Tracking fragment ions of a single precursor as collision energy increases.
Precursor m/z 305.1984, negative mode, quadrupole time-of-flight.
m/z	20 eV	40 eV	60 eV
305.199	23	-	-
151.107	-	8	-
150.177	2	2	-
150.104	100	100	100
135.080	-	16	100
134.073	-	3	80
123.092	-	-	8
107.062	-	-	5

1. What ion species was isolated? [M-H]-
2. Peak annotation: 150.104 C8H12N3-; 134.073 C7H8N3-
3. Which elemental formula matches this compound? C16H26N4O2
4. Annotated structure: CC(NC(=O)Nc1cnc(C(C)(C)C)nc1)C1CCOCC1
